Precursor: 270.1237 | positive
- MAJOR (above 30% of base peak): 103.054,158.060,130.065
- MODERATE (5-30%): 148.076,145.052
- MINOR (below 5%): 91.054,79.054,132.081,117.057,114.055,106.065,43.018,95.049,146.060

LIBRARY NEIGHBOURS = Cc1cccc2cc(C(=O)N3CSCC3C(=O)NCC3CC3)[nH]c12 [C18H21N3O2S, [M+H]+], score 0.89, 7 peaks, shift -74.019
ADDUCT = [M+H]+
CANDIDATE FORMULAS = C15H15N3O2 (0.0 ppm), C7H19N5O4S (+2.4 ppm), C8H15N9S (-2.6 ppm), C10H16ClN7 (+3.2 ppm), C12H16FN3O3 (-4.3 ppm); 10 CHNOPSFCl formulas within 5 ppm
FORMULA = C15H15N3O2
PRECURSOR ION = C15H16N3O2+
GROUPS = amide, benzene ring, indole
SMILES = Cc1ccc2[nH]c(C(=O)NCc3cc(C)on3)cc2c1
INSTRUMENT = Orbitrap ID-X
COLLISION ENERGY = NCE 60%
